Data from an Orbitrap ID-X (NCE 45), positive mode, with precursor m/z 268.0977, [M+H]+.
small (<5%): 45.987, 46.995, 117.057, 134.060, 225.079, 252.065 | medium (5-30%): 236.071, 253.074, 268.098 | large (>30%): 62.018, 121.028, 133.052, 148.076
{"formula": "C16H13NO3", "np_class": "Shikimates and Phenylpropanoids / Flavonoids", "groups": "methoxy; aniline nitrogen; benzene ring", "smiles": "COc1cccc(-c2cc(=O)c3ccccc3o2)c1N", "name": "2-(2-amino-3-methoxyphenyl)-4H-1-benzopyran-4-one", "reported_from": "Pestalotiopsis neglecta"}
